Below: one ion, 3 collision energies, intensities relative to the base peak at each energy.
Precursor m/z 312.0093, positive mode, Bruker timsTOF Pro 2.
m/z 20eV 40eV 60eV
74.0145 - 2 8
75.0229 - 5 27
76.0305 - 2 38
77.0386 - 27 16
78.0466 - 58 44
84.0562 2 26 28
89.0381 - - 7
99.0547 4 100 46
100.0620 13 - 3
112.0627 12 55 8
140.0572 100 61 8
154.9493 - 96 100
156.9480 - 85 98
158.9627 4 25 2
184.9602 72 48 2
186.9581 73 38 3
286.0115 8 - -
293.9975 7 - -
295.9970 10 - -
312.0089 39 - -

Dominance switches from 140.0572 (C4H6N5O+) to 154.9493 (C6H4Br+) across the collision energy range.
Q: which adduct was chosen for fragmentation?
[M+H]+
Exercise: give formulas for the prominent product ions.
184.9602 C7H6BrO+, 154.9493 C6H4Br+, 140.0572 C4H6N5O+, 112.0627 C3H6N5+, 100.0620 C2H6N5+, 78.0466 C6H6+, 77.0386 C6H5+, 76.0305 C6H4+
Identify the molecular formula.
C10H10BrN5O2
Deduced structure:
n1nn(C)nc1NC(=O)COc1ccc(Br)cc1
